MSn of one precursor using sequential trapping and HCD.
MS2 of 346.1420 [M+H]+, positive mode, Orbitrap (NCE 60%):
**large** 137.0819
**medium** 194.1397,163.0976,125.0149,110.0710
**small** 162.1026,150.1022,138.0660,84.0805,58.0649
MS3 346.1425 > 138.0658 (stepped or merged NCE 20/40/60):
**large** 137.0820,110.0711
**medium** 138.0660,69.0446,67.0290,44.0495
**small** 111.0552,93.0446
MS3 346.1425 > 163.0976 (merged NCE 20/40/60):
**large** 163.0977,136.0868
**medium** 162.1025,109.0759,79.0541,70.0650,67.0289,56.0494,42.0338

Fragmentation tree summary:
C17H21ClN5O+ -(C11H13ClN2)-> C6H8N3O+
C17H21ClN5O+ -(C9H10ClNO)-> C8H11N4+
FORMULA	C17H20ClN5O
SMILES	CN1CCN(c2cc(NC(=O)Cc3ccc(Cl)cc3)ncn2)CC1
